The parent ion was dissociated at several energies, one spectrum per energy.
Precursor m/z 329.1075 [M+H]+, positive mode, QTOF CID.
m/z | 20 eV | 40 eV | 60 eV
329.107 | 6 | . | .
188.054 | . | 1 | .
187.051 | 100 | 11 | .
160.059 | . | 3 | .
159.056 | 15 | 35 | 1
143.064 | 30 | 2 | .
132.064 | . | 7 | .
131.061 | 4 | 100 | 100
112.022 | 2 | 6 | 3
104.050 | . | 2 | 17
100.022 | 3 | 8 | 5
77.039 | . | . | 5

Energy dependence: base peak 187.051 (C10H7N2O2+) at low CE -> 131.061 (C8H7N2+) at high CE.
{"fragments": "187.051 C10H7N2O2+; 159.056 C9H7N2O+; 143.064 C6H11N2S+; 131.061 C8H7N2+", "formula": "C16H16N4O2S", "smiles": "Cc1csc(CN(C)C(=O)Cn2c(=O)cnc3ccccc32)n1", "name": "N-methyl-N-[(4-methyl-1,3-thiazol-2-yl)methyl]-2-(2-oxo-1,2-dihydroquinoxalin-1-yl)acetamide"}
